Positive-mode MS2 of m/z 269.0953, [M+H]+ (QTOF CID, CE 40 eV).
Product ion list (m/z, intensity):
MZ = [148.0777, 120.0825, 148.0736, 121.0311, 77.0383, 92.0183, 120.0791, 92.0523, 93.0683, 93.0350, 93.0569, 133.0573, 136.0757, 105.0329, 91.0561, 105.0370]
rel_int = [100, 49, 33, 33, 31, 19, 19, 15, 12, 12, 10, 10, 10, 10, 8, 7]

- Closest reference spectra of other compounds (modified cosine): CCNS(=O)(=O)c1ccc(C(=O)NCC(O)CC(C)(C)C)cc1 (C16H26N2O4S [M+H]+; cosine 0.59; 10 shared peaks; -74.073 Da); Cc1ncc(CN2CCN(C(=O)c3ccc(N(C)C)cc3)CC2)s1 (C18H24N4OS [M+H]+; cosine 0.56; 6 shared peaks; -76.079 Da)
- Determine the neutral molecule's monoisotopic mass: 268.0882
- Which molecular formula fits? C12H16N2O3S
- For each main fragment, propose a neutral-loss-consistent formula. 120.0791 C8H10N+; 105.0329 C7H5O+; 93.0569 C6H7N+; 92.0183 C2H6NOS+; 77.0383 C6H5+
- Hallmark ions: 105.0329 = benzoyl; 77.0383 = phenyl
- Proposed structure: CCNS(=O)(=O)c1ccc(C(=O)NC2CC2)cc1
- Which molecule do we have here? N-cyclopropyl-4-(ethylsulfamoyl)benzamide
